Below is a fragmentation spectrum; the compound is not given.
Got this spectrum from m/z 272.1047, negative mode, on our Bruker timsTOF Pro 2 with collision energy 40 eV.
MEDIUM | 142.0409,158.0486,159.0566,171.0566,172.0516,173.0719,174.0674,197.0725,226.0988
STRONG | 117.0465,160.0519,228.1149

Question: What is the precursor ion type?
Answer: [M-H]-
Question: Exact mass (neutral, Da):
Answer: 273.1113
Question: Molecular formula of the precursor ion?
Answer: C14H14N3O3-
Question: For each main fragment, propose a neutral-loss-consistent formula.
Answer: 228.1149 C13H14N3O-, 160.0519 C8H6N3O-, 117.0465 C7H5N2-
Question: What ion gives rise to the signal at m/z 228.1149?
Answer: C13H14N3O-
Question: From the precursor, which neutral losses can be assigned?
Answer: CO2 (carbon dioxide) to 228.1149
Question: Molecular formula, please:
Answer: C14H15N3O3
Question: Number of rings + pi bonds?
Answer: 9
Question: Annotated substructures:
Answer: carboxylic acid, aniline nitrogen, benzene ring, piperidine, pyrimidine
Question: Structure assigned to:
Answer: 1-(4-oxo-3,4-dihydroquinazolin-2-yl)piperidine-4-carboxylic acid
Question: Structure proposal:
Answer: O=C(O)C1CCN(c2nc3ccccc3c(=O)[nH]2)CC1
